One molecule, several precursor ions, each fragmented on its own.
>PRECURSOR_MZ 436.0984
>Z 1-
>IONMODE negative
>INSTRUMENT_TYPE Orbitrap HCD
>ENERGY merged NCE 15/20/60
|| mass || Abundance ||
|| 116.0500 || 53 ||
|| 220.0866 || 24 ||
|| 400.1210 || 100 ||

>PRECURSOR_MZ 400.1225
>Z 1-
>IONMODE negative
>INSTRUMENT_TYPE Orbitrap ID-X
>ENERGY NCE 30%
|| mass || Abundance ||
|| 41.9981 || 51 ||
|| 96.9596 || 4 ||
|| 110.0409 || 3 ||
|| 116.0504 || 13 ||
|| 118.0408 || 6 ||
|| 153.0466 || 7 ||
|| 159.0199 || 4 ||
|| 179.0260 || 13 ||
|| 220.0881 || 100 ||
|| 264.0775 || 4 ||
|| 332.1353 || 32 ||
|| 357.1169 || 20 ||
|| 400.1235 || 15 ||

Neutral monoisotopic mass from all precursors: 401.1290 from 436.0984 as [M+Cl]-, 401.1298 from 400.1225 as [M-H]-.
FORMULA: C22H16FN5O2
FRAGMENTS: from the [M+Cl]- precursor, 400.1210 C22H15FN5O2-
SMILES: c1cnccc1-c1nn(-c2ccccc2)cc1C(=O)Nc1ccc(F)c(C(N)=O)c1
